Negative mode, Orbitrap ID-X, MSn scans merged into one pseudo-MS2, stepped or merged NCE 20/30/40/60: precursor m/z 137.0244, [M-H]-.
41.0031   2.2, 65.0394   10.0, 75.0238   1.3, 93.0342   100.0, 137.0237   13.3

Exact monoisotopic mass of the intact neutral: 138.0317. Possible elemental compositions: C7H6O3 (-0.1 ppm), C5H8F2S (+1.4 ppm). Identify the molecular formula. C7H6O3. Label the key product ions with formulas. 93.0342 C6H5O-, 65.0394 C5H5-. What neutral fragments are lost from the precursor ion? CO2 (carbon dioxide) to 93.0342. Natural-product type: Shikimates and Phenylpropanoids; Phenolic acids (C6-C1). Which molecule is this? salicylic acid. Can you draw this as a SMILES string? c1(O)ccccc1C(=O)O.
